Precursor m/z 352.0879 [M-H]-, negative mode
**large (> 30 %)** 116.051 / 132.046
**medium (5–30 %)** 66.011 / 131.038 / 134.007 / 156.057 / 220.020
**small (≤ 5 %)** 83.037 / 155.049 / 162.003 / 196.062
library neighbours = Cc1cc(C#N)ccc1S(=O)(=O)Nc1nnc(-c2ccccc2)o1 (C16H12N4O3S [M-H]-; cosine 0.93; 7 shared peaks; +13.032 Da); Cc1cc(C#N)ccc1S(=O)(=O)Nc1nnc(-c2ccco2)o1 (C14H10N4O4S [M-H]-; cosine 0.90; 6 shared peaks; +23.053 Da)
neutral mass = 353.0946
formula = C17H15N5O2S
fragments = 220.020 C9H6N3O2S-; 162.003 C8H4NOS-; 156.057 C9H6N3-; 134.007 C7H4NS-; 116.051 C8H6N-; 83.037 C2H3N4-; 66.011 C2N3-
smiles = Cc1cc(C#N)ccc1S(=O)(=O)Nc1nncn1Cc1ccccc1
instrument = Bruker timsTOF Pro 2
collision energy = 60 eV
ccs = 183.1
